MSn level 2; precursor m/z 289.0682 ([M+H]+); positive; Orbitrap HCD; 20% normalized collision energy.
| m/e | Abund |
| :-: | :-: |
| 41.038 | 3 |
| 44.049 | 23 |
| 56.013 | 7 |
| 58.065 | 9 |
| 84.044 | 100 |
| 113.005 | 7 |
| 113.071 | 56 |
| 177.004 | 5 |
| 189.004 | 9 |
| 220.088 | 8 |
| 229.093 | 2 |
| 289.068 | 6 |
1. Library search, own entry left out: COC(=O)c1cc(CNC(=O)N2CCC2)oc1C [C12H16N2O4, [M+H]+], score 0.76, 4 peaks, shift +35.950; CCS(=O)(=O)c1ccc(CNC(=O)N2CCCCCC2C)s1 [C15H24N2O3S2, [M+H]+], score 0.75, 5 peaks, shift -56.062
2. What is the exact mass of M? 288.0602
3. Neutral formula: C11H16N2O3S2
4. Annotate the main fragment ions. 189.004 C7H9O2S2+; 177.004 C6H9O2S2+; 113.071 C5H9N2O+; 84.044 C4H6NO+; 58.065 C3H8N+; 56.013 C2H2NO+; 44.049 C2H6N+
5. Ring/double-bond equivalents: 5
6. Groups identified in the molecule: sulfone; urea; thiophene
7. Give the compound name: N-{[5-(ethanesulfonyl)thiophen-2-yl]methyl}azetidine-1-carboxamide
8. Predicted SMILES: CCS(=O)(=O)c1ccc(CNC(=O)N2CCC2)s1
